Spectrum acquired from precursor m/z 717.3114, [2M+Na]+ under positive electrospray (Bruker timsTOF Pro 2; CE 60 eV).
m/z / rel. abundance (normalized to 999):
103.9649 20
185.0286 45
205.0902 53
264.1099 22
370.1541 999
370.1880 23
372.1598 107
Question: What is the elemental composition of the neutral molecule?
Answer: C16H21F4N3O
Question: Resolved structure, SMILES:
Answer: CC(NC(=O)NCC1CCN(CC(F)(F)F)C1)c1cccc(F)c1
